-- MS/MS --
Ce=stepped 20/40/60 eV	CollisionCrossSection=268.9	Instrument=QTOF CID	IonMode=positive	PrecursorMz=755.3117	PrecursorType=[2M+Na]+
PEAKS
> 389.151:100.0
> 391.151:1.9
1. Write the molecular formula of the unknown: C18H26N2O4S
